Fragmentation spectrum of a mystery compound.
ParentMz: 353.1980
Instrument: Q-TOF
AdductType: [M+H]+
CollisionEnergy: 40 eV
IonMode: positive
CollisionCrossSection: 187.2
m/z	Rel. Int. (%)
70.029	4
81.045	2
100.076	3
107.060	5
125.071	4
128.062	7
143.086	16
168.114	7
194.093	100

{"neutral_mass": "352.1899", "precursor_ion": "C20H25N4O2+", "fragments": "194.093 C9H12N3O2+, 168.114 C8H14N3O+, 143.086 C11H11+, 128.062 C10H8+, 125.071 C6H9N2O+, 107.060 C6H7N2+, 70.029 C3H4NO+", "diagnostic_ions": "100.076 = methylene-morpholinium", "formula": "C20H24N4O2", "rdbe": "11", "groups": "urea; benzene ring; morpholine; pyrazole", "smiles": "c1cccc2c1CCC1C(NC(=O)N3CCOC(Cn4cccn4)C3)C21"}
